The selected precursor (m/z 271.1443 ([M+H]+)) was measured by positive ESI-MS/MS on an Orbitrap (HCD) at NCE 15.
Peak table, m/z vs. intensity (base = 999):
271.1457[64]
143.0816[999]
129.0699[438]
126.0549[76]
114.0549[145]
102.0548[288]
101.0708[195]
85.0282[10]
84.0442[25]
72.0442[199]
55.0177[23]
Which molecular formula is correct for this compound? C16H18N2O2
Identify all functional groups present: amide, benzene ring, pyrrolidine
Write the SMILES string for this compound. CC(=O)N1CC(C(=O)N2C3CCC2c2ccccc23)C1
